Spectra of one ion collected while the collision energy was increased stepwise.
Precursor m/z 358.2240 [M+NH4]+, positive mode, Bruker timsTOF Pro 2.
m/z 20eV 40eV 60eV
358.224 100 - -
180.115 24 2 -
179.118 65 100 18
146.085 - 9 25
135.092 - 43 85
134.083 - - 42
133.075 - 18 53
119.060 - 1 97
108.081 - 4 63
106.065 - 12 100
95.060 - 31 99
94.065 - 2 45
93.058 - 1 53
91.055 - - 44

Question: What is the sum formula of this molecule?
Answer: C19H24N4O2
Question: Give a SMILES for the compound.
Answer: CC(NC(=O)NCCC(=O)N(C)C)c1ccc(-c2cccnc2)cc1
